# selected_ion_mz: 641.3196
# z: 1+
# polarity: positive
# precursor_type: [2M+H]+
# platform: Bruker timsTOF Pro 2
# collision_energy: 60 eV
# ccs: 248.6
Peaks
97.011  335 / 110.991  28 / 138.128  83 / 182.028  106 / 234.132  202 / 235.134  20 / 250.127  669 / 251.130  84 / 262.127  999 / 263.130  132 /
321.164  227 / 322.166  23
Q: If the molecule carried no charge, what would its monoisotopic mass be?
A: 320.1558
Q: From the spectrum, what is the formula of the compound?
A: C17H24N2O2S
Q: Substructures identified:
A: amide, piperidine, thiophene
Q: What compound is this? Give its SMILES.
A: CC(=O)NCc1ccc(C(=O)N2CCC(C)C3(CCC3)C2)s1
Q: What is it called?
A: N-[(5-{9-methyl-6-azaspiro[3.5]nonane-6-carbonyl}thiophen-2-yl)methyl]acetamide
